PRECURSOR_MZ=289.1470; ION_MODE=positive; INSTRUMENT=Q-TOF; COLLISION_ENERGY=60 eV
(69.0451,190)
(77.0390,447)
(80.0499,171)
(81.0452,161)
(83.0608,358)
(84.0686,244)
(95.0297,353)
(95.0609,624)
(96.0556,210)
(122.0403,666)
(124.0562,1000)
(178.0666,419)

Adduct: [M+H]+
Candidate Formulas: C14H22ClFN2O (-2.6 ppm), C15H17FN4O (+3.8 ppm), C16H26Cl2 (-5.0 ppm); 22 CHNOPSFCl formulas within 10 ppm
Formula: C15H17FN4O
Precursor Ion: C15H18FN4O+
Diagnostic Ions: 77.0390 = phenyl
Smiles: CCn1cc(NC2CCN(c3ccccc3F)C2=O)cn1
